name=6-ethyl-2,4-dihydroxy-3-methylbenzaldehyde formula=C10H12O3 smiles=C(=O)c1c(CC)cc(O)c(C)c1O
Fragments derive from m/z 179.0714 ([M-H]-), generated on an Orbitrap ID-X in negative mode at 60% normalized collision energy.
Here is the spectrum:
# Dominant [above 30% of base peak]
55.019,105.034 [C7H5O-],41.003
# Intermediate [5-30%]
95.050 [C6H7O-],133.066 [C9H9O-],77.039 [C6H5-],119.050 [C8H7O-],151.076 [C9H11O2-]
# Minor [below 5%]
44.998,107.087 [C8H11-],149.061 [C9H9O2-],53.039,177.056,105.071 [C8H9-]
